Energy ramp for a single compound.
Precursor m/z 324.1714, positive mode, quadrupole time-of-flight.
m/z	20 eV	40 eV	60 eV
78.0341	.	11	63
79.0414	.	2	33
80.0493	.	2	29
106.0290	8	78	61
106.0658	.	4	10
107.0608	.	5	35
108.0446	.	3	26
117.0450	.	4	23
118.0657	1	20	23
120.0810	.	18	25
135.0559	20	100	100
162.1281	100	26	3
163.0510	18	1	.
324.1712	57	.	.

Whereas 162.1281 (C11H16N+) is the most intense fragment under gentle conditions, 135.0559 (C7H7N2O+) prevails under harsh ones.
ADDUCT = [M+H]+
FRAGMENTS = 163.0510 C8H7N2O2+; 162.1281 C11H16N+; 135.0559 C7H7N2O+; 120.0810 C8H10N+; 118.0657 C8H8N+; 117.0450 C7H5N2+; 108.0446 C6H6NO+; 107.0608 C6H7N2+
FORMULA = C19H21N3O2
SMILES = CC1CCCN(C(=O)CNC(=O)c2cccnc2)c2ccccc21
